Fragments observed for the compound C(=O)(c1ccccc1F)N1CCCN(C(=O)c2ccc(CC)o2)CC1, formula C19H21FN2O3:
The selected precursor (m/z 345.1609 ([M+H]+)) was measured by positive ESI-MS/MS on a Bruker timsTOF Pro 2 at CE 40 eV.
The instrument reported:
LARGE: m/z 123.025	123.044
MEDIUM: m/z 95.030	249.104
